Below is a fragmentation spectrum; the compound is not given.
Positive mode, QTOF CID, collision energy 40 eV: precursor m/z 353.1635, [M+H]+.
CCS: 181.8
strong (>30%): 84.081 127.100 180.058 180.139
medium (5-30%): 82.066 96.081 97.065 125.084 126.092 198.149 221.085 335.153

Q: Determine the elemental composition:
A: C18H25ClN2O3
Q: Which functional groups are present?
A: lactam; alcohol; tertiary amine; benzene ring; aryl chloride
Q: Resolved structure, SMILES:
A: CN(CC1(O)CCOCC1)C1CCCN(c2ccccc2Cl)C1=O
